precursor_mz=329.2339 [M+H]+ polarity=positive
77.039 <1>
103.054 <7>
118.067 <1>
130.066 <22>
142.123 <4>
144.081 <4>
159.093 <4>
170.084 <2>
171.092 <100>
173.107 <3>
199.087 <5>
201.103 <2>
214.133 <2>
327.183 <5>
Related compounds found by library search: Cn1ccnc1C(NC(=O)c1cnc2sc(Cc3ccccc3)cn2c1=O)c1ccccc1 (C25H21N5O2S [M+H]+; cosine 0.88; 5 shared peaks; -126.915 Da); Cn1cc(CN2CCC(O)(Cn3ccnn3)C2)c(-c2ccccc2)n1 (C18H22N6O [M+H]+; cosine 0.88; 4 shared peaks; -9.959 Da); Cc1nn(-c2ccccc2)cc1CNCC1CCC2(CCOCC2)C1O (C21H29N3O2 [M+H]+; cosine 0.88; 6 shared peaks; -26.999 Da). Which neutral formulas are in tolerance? C19H28N4O (+1.0 ppm), C9H29FN10S (-4.6 ppm), C18H32O5 (+5.0 ppm); 15 CHNOPSFCl formulas within 10 ppm. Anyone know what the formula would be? C19H28N4O. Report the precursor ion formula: C19H29N4O+. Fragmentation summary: 171.092 C11H11N2+; 159.093 C10H11N2+; 142.123 C8H16NO+. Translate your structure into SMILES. COC1CCN(CCNCc2cnc(C)n2-c2ccccc2)CC1. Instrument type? Bruker timsTOF Pro 2. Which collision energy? 40 eV. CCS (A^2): 177.1.
